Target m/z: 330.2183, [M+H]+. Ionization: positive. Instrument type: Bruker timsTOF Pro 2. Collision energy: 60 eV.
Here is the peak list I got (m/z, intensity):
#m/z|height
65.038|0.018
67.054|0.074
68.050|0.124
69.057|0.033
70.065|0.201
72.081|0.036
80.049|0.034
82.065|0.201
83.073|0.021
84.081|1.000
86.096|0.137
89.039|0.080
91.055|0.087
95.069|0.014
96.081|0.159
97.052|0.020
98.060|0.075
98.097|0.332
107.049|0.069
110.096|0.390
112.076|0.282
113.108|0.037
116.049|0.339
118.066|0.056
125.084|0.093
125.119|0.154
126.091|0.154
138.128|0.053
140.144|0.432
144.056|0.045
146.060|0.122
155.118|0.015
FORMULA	C19H27N3O2
SMILES	CC(C)CN1CCC(NC(=O)COc2ccc(CC#N)cc2)CC1
NAME	2-[4-(cyanomethyl)phenoxy]-N-[1-(2-methylpropyl)piperidin-4-yl]acetamide
